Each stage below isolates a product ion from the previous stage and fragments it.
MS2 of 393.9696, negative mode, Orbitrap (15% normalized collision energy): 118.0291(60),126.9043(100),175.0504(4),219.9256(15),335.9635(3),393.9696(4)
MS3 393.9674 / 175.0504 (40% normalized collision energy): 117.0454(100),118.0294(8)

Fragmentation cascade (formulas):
C14H9IN3O3-, minus C5H2INO gives C9H7N2O2-
Determine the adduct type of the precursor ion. [M-H]-. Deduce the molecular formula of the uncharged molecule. C14H10IN3O3. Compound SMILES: c1cccc(C#N)c1OCC(=O)NN=Cc1ccc(I)o1. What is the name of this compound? 2-(2-cyanophenoxy)-N'-[(5-iodo-2-furyl)methylene]acetohydrazide.
